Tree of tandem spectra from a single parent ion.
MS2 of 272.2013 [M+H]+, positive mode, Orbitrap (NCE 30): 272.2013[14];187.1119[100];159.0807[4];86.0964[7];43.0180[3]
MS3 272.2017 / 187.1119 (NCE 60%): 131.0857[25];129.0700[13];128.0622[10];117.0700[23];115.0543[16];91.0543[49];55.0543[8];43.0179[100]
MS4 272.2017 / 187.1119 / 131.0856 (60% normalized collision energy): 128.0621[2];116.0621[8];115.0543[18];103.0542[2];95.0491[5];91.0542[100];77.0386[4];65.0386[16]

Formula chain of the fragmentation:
C18H26NO+, minus C5H11N gives C13H15O+, minus C3H4O gives C10H11+
- Provide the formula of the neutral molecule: C18H25NO
- Chemotaxonomic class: Tetralins
- Deduced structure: CC1(CCN2CCCCC2)C(=O)CCc2ccccc21
- Assigned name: Nepinalone
